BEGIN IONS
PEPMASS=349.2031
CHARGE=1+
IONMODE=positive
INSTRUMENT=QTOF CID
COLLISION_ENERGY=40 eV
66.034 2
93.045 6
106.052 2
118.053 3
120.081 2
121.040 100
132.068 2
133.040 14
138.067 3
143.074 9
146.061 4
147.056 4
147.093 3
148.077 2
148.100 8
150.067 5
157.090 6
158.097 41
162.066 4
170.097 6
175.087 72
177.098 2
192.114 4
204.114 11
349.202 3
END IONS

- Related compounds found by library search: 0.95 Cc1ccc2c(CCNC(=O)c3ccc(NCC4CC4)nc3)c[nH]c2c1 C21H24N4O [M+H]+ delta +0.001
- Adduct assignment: [M+H]+
- State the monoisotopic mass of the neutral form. 348.1950
- Which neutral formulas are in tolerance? C15H29ClF4N2 (+0.8 ppm), C21H24N4O (+2.3 ppm), C17H29FO6 (+2.9 ppm), C15H29ClN4O3 (+8.6 ppm), C15H28F4O4 (+9.9 ppm); 33 CHNOPSFCl formulas within 10 ppm
- What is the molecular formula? C21H24N4O
- Assigned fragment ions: 204.114 C11H14N3O+, 175.087 C10H11N2O+, 158.097 C11H12N+, 133.040 C7H5N2O+, 121.040 C6H5N2O+
- Loss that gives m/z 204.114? C10H11N
- Structure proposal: Cc1cccc2c(CCNC(=O)c3ccc(NCC4CC4)nc3)c[nH]c12
